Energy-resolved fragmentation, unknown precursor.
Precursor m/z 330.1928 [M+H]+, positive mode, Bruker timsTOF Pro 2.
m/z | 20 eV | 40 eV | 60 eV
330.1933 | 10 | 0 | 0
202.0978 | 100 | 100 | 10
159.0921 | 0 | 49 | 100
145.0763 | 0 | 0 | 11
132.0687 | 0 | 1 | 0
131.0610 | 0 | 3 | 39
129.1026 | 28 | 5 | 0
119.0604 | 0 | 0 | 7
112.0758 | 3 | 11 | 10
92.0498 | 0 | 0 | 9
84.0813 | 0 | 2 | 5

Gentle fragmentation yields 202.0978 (C11H12N3O+) as the main ion, while stronger fragmentation makes 159.0921 (C10H11N2+) the main ion.
1. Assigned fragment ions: 202.0978 C11H12N3O+; 159.0921 C10H11N2+; 145.0763 C9H9N2+; 131.0610 C8H7N2+; 129.1026 C6H13N2O+; 112.0758 C6H10NO+
2. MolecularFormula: C17H23N5O2
3. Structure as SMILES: NC(=O)C1CCN(C(=O)NCCCc2nc3ccccc3[nH]2)CC1
